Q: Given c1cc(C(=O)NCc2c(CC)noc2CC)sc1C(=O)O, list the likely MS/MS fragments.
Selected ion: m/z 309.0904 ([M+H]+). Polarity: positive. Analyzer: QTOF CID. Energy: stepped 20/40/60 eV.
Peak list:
n;Product m/z;height
1;77.0384;78
2;80.0493;83
3;82.0648;193
4;82.9949;87
5;110.0604;651
6;110.0965;136
7;110.9903;263
8;126.0920;510
9;138.0921;485
10;154.9801;688
11;309.0911;999
Ion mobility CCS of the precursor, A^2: 174.9
